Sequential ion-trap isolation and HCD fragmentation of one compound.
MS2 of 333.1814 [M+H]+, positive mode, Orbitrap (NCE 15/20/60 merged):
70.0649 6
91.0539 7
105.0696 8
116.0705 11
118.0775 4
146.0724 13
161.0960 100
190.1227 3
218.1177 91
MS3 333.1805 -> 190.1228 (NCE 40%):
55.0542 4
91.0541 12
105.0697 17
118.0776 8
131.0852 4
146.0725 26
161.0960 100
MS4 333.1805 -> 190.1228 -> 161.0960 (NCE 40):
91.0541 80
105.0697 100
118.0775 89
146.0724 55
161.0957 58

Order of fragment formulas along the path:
C18H25N2O4+ -(C6H9NO3)-> C12H16NO+ -(CH3N)-> C11H13O+
Q: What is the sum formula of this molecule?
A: C18H24N2O4
Q: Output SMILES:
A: O=C(CNC(=O)c1ccc(C(C)(C)C)cc1)NC(C(=O)O)C1CC1
